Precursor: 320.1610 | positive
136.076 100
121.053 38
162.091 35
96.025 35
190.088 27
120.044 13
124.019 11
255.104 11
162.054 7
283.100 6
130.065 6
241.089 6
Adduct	[M+H]+
Neutral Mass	319.1532
Formula	C16H21N3O4
Name	2-{[1-(2-methoxyphenyl)-5-oxopyrrolidin-3-yl]formamido}-2-methylpropanamide
Smiles	COc1ccccc1N1CC(C(=O)NC(C)(C)C(N)=O)CC1=O
Instrument	Bruker timsTOF Pro 2
Collision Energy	40 eV
Ccs	174.4
